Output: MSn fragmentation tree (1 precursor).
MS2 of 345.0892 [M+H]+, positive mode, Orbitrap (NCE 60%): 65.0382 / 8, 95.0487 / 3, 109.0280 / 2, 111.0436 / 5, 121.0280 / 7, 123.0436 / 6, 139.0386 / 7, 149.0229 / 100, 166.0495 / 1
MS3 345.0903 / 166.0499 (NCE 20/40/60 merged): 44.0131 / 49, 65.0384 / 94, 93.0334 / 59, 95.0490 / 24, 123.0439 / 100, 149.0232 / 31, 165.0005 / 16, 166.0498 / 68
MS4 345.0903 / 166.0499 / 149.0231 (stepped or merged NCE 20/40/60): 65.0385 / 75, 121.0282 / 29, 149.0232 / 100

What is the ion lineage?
C17H17N2O4S+, minus C9H9NOS gives C8H8NO3+, minus H3N gives C8H5O3+
Question: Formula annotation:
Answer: C17H16N2O4S
Question: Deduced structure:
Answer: Cc1cc(C)c(O)c(NC(=S)NC(=O)c2ccc3c(c2)OCO3)c1
Question: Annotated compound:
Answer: N-[(2-hydroxy-3,5-dimethylphenyl)carbamothioyl]-1,3-benzodioxole-5-carboxamide
